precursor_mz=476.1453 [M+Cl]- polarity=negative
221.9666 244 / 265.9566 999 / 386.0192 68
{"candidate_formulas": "C16H28FN3O10 (+0.1 ppm), C14H30F3N3O7S (+0.6 ppm), C20H31N3O4S2 (+0.7 ppm), C19H36ClNO4S2 (-3.5 ppm); 81 CHNOPSFCl formulas within 5 ppm", "formula": "C20H31N3O4S2", "smiles": "CC1CCC(NC(=O)C2CCN(S(=O)(=O)c3cc(C(=O)N(C)C)cs3)CC2)CC1", "name": "1-{[4-(DIMETHYLCARBAMOYL)THIOPHEN-2-YL]SULFONYL}-N-(4-METHYLCYCLOHEXYL)PIPERIDINE-4-CARBOXAMIDE", "instrument": "Orbitrap ID-X", "collision_energy": "20% (normalized)"}
